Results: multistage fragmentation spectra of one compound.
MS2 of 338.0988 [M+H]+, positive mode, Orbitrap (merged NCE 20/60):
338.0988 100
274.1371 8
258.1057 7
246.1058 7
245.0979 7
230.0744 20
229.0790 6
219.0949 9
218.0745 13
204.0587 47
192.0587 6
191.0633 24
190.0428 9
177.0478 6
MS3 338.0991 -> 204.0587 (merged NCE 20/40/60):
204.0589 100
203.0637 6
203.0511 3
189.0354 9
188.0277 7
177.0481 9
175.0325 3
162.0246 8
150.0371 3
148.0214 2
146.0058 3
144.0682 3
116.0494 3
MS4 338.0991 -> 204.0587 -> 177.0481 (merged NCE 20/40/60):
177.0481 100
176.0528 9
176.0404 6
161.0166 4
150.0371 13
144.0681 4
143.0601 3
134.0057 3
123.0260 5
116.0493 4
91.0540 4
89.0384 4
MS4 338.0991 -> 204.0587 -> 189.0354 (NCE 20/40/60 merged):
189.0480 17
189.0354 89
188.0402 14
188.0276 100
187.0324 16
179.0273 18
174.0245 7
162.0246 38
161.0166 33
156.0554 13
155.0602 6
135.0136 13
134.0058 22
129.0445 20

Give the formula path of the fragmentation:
C15H20N3O2S2+ -(C5H10O2S)-> C10H10N3S+ -(CHN)-> C9H9N2S+
C15H20N3O2S2+ -(C5H10O2S)-> C10H10N3S+ -(CH3)-> C9H7N3S+
Composition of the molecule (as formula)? C15H19N3O2S2. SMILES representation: CC1(C)CN(c2ncnc3sc4c(c23)CCC4)CCS1(=O)=O.
